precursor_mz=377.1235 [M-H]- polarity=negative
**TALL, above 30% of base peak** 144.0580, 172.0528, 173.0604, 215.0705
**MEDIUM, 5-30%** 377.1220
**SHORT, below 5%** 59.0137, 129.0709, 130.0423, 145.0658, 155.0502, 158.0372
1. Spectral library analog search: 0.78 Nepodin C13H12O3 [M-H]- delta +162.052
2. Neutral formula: C19H22O8
3. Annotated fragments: 215.0705 C13H11O3-; 173.0604 C11H9O2-; 172.0528 C11H8O2-; 155.0502 C11H7O-; 144.0580 C10H8O-
4. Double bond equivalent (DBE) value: 9
5. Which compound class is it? Carbohydrates and carbohydrate conjugates
6. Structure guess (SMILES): CC(=O)c1c(C)cc2cccc(O)c2c1OC1OC(CO)C(O)C(O)C1O
7. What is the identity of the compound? Ethanone, 1-[1-(beta-D-glucopyranosyloxy)-8-hydroxy-3-methyl-2-naphthalenyl]-
8. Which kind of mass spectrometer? Orbitrap ID-X, MSn scans merged into one pseudo-MS2
9. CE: merged NCE 15/20/40/60
